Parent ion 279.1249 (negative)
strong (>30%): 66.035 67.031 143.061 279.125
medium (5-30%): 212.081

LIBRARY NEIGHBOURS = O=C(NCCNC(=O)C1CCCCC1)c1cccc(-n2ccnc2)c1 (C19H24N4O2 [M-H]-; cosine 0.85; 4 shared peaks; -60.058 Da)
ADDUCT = [M-H]-
FORMULA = C16H16N4O
FRAGMENTS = 143.061 C9H7N2-, 67.031 C3H3N2-, 66.035 C4H4N-
SMILES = O=C(NCCn1cccc1)c1cccc(-n2cccn2)c1
INSTRUMENT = Bruker timsTOF Pro 2
COLLISION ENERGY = stepped 20/40/60 eV
CCS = 172.3
